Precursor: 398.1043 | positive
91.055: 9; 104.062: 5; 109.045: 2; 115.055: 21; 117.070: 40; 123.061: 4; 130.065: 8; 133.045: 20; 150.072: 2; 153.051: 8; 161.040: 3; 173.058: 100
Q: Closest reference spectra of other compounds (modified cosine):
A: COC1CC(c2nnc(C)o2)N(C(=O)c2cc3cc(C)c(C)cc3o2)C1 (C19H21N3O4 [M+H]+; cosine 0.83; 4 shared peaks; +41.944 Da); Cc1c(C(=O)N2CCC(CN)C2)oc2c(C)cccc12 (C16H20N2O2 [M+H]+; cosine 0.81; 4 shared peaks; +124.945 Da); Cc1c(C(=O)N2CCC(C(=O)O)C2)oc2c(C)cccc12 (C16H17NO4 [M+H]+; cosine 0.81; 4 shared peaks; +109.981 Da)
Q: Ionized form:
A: [M+H]+
Q: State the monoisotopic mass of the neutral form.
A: 397.0959
Q: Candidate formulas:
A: C19H18F3NO3S (+2.7 ppm), C13H20FN3O8S (+3.8 ppm), C13H27Cl2F2N3S2 (-5.4 ppm); 175 CHNOPSFCl formulas within 10 ppm
Q: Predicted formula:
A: C19H18F3NO3S
Q: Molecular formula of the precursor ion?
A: C19H19F3NO3S+
Q: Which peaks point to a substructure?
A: 91.055 = benzyl/tropylium
Q: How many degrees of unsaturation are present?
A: 10
Q: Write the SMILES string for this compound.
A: O=C(Cc1cccc(CC(F)(F)F)c1)NC1CS(=O)(=O)Cc2ccccc21
Q: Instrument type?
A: Bruker timsTOF Pro 2
Q: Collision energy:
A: 60 eV
Q: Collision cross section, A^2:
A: 187.2
